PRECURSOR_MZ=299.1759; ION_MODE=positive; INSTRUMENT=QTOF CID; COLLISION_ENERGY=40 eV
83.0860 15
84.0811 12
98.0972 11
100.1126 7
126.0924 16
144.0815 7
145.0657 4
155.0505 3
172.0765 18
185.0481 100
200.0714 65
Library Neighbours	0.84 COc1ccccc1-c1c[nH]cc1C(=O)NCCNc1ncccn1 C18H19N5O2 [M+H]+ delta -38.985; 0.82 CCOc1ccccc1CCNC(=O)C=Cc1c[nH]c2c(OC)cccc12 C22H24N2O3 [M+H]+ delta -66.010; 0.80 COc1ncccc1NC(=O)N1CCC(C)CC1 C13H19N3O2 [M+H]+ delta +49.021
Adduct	[M+H]+
Formula	C18H22N2O2
Fragments	200.0714 C12H10NO2+; 185.0481 C11H7NO2+; 172.0765 C11H10NO+
Diagnostic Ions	84.0811 = tetrahydropyridinium (piperidine type)
Name	1-[4-(2-methoxyphenyl)-1H-pyrrole-3-carbonyl]-3-methylpiperidine
Smiles	COc1ccccc1-c1c[nH]cc1C(=O)N1CCCC(C)C1
